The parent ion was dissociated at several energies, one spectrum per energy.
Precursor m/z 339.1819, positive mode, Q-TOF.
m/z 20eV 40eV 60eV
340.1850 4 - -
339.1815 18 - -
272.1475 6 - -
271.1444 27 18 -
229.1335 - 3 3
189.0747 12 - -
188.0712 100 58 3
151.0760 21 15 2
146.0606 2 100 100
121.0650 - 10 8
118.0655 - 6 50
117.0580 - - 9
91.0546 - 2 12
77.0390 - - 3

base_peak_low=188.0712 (C11H10NO2+); base_peak_high=146.0606 (C9H8NO+)
{"adduct": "[M+H]+", "formula": "C19H22N4O2", "smiles": "CC(=O)N1CCc2cc(C(=O)N3CCCC3Cn3cccn3)ccc21"}
